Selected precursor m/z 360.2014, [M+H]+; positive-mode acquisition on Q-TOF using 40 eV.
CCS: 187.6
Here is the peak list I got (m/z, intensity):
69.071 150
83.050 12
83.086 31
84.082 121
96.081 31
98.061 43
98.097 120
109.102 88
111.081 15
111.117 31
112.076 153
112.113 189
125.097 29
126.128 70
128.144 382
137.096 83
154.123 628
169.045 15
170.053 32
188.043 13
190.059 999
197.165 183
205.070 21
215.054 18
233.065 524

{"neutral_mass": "359.1933", "precursor_ion": "C16H25F3N5O+", "fragments": "233.065 C8H8F3N4O+, 197.165 C11H21N2O+, 190.059 C7H7F3N3+, 154.123 C9H16NO+, 128.144 C8H18N+, 112.113 C7H14N+, 112.076 C6H10NO+, 69.071 C5H9+", "formula": "C16H24F3N5O", "rdbe": "6", "groups": "aniline nitrogen; urea; pyrimidine; trifluoromethyl", "smiles": "CC1(C)CCCN(C(=O)NCCNc2nccc(C(F)(F)F)n2)CC1"}
